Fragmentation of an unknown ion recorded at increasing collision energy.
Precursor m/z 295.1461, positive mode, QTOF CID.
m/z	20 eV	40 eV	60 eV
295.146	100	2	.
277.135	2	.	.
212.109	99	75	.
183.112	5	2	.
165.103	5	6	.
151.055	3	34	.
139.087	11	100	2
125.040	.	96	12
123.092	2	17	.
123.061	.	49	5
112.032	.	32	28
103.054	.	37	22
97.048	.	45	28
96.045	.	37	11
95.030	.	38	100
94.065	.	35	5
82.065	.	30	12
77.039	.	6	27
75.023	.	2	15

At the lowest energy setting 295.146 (C15H20FN2O3+) is the base peak; at the highest, 95.030 (C6H4F+) is.
Question: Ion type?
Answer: [M+H]+
Question: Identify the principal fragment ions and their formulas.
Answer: 212.109 C11H15FNO2+, 151.055 C9H8FO+, 139.087 C7H11N2O+, 125.040 C7H6FO+, 123.092 C7H11N2+, 123.061 C8H8F+, 112.032 C6H5FO+, 103.054 C8H7+
Question: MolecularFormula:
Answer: C15H19FN2O3
Question: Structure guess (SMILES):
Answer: Cc1cc(CN(C)CC(O)COc2ccc(F)cc2)no1
Question: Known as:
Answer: 1-(4-fluorophenoxy)-3-{methyl[(5-methyl-1,2-oxazol-3-yl)methyl]amino}propan-2-ol
